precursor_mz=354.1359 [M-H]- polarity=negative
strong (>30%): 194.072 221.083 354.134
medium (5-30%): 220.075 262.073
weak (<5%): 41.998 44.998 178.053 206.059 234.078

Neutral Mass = 355.1433
Candidate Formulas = C21H17N5O (-0.4 ppm), C14H27Cl2N3O3 (+0.6 ppm), C14H23F2NO7 (-3.0 ppm), C12H22F5NO5 (+3.8 ppm); 28 CHNOPSFCl formulas within 5 ppm
Formula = C21H17N5O
Precursor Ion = C21H16N5O-
Smiles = O=C1Nc2cc3[nH]nc(-c4ccncc4)c3cc2CN1Cc1ccccc1
Instrument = Orbitrap ID-X
Collision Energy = merged NCE 20/45/60
